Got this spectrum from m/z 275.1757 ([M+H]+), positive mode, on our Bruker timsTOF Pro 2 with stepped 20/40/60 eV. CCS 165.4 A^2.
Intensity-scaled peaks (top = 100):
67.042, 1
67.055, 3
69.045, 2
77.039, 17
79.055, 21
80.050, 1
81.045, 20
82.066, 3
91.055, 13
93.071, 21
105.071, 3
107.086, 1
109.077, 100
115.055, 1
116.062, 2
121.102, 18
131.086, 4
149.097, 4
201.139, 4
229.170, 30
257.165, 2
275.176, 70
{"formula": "C16H22N2O2", "smiles": "c1nn(C2(C(=O)O)CCCC3(CCC3)C2)cc1C1CC1"}
